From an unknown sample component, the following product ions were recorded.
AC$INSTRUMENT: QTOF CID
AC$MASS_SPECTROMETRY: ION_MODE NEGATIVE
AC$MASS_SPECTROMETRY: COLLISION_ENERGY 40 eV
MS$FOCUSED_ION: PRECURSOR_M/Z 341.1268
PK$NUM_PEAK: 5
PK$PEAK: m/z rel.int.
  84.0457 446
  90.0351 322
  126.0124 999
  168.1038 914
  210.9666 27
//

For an [M+HCOO]- ion, the uncharged species has mass 341.1268 - 44.9982 = 296.1286 Da.
Of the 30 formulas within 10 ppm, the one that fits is C15H21ClN2O2 (-1.9 ppm, RDBE 6).
Consistent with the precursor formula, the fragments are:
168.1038 C9H14NO2-, loss of C7H8ClNO2
126.0124 C6H5ClN-, loss of C10H17NO4
90.0351 C6H4N-, loss of C10H18ClNO4
84.0457 C4H6NO-, loss of C12H16ClNO3
Parts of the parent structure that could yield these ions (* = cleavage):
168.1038 *CCC(C*)C(=O)NC(C)(C)CO
126.0124 *N(*)c1ccccc1Cl
84.0457 *C(=O)NC(*)(C)C
The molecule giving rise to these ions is CC(C)(CO)NC(=O)C1CCN(c2ccccc2Cl)C1 (C15H21ClN2O2).
